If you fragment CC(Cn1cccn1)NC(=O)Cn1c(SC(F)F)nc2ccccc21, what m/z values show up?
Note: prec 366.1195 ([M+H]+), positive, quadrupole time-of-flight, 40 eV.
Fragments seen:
large (above 30% of base peak): [163.033 109.077 131.061 191.028]
medium (5-30%): [241.025 174.067 248.086 81.045]
CCS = 181.5
